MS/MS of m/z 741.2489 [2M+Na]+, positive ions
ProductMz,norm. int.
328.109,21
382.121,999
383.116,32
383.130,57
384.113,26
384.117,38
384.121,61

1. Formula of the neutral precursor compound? C18H21N3O3S
2. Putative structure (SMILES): CCN(Cc1ccccn1)S(=O)(=O)C1CN(C(=O)c2ccccc2)C1
3. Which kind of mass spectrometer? Bruker timsTOF Pro 2
4. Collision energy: 40 eV
5. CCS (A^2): 257.6
